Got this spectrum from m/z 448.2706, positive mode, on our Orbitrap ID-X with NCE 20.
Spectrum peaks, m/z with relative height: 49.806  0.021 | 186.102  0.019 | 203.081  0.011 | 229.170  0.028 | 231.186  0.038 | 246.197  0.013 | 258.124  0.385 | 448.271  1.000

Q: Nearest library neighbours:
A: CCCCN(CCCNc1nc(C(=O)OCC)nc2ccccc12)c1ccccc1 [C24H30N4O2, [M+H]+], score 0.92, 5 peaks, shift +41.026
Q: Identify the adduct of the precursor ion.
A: [M+H]+
Q: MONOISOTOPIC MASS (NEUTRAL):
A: 447.2634
Q: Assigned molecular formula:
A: C26H33N5O2
Q: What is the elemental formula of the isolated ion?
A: C26H34N5O2+
Q: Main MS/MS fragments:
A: 258.124 C14H16N3O2+; 231.186 C15H23N2+
Q: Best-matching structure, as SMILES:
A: CCOC(=O)c1nc(NCCCN2CCN(c3cc(C)ccc3C)CC2)c2ccccc2n1
